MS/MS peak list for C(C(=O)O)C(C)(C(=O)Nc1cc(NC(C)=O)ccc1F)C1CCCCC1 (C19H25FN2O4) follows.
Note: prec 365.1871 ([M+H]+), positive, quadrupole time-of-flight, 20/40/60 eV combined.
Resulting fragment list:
mz,intensity,formula
83.0860,123,C6H11+
107.0611,23,
109.1023,87,C8H13+
123.0606,133,
127.0671,88,C6H8FN2+
151.1121,22,C10H15O+
153.1399,36,
154.1222,119,C9H16NO+
169.0779,188,C8H10FN2O+
171.1513,69,
193.1135,134,C11H14FN2+
194.0985,502,C11H13FNO+
211.1250,222,C11H16FN2O+
319.1817,140,C18H24FN2O2+
321.1982,999,C18H26FN2O2+
